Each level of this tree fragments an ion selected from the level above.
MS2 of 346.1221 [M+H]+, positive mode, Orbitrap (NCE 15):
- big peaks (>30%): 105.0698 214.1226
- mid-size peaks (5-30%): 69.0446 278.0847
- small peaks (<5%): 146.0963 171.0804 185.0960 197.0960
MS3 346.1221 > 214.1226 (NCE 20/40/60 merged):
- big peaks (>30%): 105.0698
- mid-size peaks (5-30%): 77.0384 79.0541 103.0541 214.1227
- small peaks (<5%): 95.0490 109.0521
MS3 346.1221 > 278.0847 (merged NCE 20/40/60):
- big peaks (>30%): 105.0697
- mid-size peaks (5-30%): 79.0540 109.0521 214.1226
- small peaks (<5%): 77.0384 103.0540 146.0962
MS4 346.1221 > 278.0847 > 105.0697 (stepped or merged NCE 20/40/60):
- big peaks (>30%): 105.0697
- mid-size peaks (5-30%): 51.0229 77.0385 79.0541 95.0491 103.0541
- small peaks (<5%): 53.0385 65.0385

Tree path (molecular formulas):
C17H20N3O3S+ -(C3H4N2)-> C14H16NO3S+ -(C6H7NO3S)-> C8H9+
{"formula": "C17H19N3O3S", "smiles": "Cc1cccc(CS(=O)(=O)NCC(c2ccco2)n2cccn2)c1"}
